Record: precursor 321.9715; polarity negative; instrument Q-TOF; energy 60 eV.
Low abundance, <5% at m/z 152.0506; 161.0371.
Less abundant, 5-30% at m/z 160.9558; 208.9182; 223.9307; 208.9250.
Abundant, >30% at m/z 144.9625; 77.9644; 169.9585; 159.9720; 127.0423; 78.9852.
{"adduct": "[M-H]-", "precursor_ion": "C11H10Cl2NO4S-", "fragments": "208.9250 C6H3Cl2O2S-; 144.9625 C6H3Cl2-; 77.9644 NO2S-", "formula": "C11H11Cl2NO4S", "smiles": "S(=O)(=O)(NC1(CC(=O)O)CC1)c1ccc(Cl)c(Cl)c1"}
